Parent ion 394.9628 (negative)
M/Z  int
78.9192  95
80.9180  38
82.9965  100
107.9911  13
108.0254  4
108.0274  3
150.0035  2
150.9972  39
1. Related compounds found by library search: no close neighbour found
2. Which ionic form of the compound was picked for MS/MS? [M-H]-
3. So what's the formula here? C14H10BrFN4O2S
4. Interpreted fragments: 150.9972 C6H3N2OS-; 108.0254 C6H3FN-; 82.9965 C4H3S-; 78.9192 Br-
5. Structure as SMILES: O=C(NCc1noc(-c2cccs2)n1)Nc1ccc(F)cc1Br
6. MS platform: Bruker timsTOF Pro 2
7. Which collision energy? 60 eV
8. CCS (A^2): 181.4
